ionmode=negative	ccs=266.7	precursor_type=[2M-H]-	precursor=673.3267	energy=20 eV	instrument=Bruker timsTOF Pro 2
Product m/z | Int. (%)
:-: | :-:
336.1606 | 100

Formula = C21H23NO3
Rdbe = 11
